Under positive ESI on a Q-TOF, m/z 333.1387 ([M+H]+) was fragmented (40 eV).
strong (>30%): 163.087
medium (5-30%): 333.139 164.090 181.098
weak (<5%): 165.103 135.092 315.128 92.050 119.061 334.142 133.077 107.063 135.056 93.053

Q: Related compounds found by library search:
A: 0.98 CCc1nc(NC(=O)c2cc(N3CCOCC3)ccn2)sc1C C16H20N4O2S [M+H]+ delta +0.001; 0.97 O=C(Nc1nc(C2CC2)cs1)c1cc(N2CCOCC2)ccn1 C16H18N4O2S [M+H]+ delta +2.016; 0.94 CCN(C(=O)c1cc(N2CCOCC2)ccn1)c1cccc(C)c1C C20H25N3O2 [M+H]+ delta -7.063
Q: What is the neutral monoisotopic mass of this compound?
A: 332.1307
Q: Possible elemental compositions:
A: C11H23F3N4S2 (-0.6 ppm), C16H20N4O2S (+2.2 ppm), C13H24ClF3N2S (+4.0 ppm), C12H20N4O7 (-5.3 ppm), C11H20F4N4OS (+6.1 ppm); 65 CHNOPSFCl formulas within 10 ppm
Q: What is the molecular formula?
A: C16H20N4O2S
Q: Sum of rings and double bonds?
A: 9
Q: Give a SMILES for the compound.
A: n1c(CCC)csc1NC(=O)c1cc(N2CCOCC2)ccn1
